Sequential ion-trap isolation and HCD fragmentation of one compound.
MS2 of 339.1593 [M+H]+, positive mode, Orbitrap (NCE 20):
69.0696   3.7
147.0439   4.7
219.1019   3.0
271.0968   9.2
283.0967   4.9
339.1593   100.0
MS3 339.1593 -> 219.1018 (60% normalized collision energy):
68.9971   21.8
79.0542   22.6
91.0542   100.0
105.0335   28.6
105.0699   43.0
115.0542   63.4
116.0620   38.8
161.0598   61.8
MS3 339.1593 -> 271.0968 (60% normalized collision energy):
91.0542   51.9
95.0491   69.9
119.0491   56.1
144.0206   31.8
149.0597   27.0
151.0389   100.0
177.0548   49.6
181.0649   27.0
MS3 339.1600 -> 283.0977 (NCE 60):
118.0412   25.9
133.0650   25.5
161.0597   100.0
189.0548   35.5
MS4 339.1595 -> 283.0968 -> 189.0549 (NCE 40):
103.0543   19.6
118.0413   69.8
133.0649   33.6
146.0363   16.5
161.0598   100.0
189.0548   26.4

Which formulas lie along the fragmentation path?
C21H23O4+ -(C8H8O)-> C13H15O3+
C21H23O4+ -(C5H8)-> C16H15O4+
C21H23O4+ -(C4H8)-> C17H15O4+ -(C6H6O)-> C11H9O3+
Q: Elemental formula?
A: C21H22O4
Q: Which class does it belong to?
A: Phenylpropanoids and polyketides > Flavonoids > Flavans
Q: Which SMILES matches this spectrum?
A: COc1cc2c(cc1CC=C(C)C)C(=O)CC(c1ccc(O)cc1)O2
Q: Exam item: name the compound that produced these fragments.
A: Bavachinin
Q: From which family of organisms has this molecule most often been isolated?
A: Fabaceae
